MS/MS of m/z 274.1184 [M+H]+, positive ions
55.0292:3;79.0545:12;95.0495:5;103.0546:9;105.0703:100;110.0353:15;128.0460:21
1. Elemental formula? C14H15N3O3
2. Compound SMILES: COC(=O)c1[nH]ncc1NC(=O)C(C)c1ccccc1
3. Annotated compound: methyl 4-[(2S)-2-phenylpropanamido]-1H-pyrazole-3-carboxylate
4. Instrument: Orbitrap ID-X
5. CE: NCE 60
